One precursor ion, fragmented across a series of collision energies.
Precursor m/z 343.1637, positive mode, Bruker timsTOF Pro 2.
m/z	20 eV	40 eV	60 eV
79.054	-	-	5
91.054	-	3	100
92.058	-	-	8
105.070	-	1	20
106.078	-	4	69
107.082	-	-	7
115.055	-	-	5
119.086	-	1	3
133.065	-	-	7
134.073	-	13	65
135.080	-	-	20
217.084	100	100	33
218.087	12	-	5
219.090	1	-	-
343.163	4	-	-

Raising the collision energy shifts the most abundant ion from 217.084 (C11H12F3O+) to 91.054 (C7H7+).
- Identify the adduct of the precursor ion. [M+H]+
- Elemental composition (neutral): C17H21F3N2O2
- Structure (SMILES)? C#CCNC(=O)CN(C)Cc1cc(C)c(OCC(F)(F)F)c(C)c1
